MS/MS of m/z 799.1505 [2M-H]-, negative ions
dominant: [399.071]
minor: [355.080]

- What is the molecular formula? C19H11F3N4O3
- Instrument: Bruker timsTOF Pro 2
- Energy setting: 20 eV
- CCS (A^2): 245.7
